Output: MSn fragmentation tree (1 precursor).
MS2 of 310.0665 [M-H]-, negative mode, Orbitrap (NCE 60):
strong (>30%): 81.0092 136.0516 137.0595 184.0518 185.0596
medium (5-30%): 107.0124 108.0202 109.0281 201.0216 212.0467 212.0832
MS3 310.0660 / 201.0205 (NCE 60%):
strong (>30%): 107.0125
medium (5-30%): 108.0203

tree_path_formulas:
C13H13FN3O3S-, minus C7H6F gives C6H7N3O3S-
Molecular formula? C13H14FN3O3S. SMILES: CCOc1ncc(NS(=O)(=O)Cc2ccccc2F)cn1.
